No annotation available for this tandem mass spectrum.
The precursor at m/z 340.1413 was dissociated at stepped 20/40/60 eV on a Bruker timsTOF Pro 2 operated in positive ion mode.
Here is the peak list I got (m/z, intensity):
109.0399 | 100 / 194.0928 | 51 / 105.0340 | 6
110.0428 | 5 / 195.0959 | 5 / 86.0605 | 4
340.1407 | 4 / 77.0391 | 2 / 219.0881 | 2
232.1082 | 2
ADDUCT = [M+H]+
FORMULA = C17H17N5O3
SMILES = Cc1cc(C(=O)N2CCOCC2c2noc(-c3ccccc3)n2)[nH]n1
